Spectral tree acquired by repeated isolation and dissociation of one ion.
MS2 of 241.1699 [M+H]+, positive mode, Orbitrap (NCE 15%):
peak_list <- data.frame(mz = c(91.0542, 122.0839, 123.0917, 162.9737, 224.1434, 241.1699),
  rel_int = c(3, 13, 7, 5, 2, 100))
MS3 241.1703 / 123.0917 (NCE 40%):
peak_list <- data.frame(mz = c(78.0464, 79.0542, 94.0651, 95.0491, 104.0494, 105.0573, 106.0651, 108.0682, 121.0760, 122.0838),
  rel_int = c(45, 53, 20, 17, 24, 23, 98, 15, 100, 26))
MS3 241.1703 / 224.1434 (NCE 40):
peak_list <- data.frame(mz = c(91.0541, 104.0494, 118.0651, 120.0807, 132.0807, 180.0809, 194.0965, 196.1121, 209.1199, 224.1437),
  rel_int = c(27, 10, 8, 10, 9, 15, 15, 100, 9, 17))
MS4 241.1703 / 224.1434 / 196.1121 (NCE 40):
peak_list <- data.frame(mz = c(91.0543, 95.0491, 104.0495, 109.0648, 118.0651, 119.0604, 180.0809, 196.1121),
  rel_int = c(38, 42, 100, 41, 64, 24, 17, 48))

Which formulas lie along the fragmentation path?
C16H21N2+, minus C9H10 gives C7H11N2+
C16H21N2+, minus H3N gives C16H18N+, minus C2H4 gives C14H14N+
{"formula": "C16H20N2", "class": "Benzenoids > Benzene and substituted derivatives > Phenylpropylamines", "smiles": "Cc1ccc(NCCCc2ccccc2)c(N)c1", "name": "JSH-23"}
